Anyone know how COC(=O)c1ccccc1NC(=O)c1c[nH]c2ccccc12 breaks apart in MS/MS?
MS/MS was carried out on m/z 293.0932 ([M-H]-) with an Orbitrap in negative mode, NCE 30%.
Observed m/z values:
tall (30-100%) at m/z 150.0561 [C8H8NO2-].
medium (5-30%) at m/z 116.0506 [C8H6N-], 293.0941 [C17H13N2O3-].
